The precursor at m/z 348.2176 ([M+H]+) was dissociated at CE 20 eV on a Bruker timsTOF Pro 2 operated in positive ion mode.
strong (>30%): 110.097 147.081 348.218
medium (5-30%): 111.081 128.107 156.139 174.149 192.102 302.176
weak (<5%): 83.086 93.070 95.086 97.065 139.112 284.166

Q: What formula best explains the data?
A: C20H29NO4
Q: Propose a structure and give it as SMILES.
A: CCOC1CC(CO)(NC(=O)C2CCc3ccc(OC)cc32)C1(C)C
